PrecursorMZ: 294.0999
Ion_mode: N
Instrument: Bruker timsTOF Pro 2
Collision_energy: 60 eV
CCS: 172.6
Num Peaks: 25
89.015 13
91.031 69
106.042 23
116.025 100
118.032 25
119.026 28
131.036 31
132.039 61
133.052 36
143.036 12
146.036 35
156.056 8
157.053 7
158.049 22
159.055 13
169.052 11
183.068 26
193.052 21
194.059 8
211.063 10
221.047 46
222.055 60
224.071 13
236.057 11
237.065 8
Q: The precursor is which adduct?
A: [M-H]-
Q: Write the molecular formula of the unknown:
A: C15H13N5O2
Q: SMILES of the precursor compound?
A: CC1Oc2ccc(Nc3ncnc4[nH]ccc34)cc2NC1=O
